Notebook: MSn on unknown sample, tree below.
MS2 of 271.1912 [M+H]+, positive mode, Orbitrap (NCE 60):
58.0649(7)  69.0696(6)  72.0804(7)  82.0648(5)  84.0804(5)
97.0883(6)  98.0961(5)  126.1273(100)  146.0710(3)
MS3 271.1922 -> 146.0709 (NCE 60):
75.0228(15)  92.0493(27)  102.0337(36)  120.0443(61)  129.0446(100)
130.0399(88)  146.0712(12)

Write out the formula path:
C16H23N4+ -(C8H15N)-> C8H8N3+
formula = C16H22N4
smiles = n1cnc2ccccc2c1NCC1CCN(CC)CC1
